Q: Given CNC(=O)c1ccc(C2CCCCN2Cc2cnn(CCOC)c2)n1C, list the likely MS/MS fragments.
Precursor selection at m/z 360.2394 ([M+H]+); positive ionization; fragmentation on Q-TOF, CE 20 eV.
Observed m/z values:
Small peaks: 203.1183	205.1336	303.2179. Mid-size peaks: 84.0809	234.1598	277.1661	286.1912	312.1710	360.2385. Big peaks: 139.0871	329.1973.
Collision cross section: 191.2
